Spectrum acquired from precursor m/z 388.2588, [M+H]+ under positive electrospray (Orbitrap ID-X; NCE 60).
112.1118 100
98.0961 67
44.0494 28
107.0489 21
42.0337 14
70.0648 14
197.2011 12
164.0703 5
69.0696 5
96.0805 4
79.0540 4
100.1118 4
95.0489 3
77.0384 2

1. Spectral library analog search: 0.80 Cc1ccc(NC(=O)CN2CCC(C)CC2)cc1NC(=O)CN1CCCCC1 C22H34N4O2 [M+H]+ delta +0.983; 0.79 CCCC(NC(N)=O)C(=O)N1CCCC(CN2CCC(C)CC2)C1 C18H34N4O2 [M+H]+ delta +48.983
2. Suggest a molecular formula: C22H33N3O3
3. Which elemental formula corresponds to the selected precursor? C22H34N3O3+
4. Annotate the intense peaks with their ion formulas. 197.2011 C12H25N2+; 164.0703 C9H10NO2+; 112.1118 C7H14N+; 107.0489 C7H7O+; 98.0961 C6H12N+; 70.0648 C4H8N+; 44.0494 C2H6N+; 42.0337 C2H4N+
5. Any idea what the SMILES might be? CC1CCN(CC2CCCN(C(=O)CNC(=O)COc3ccccc3)C2)CC1
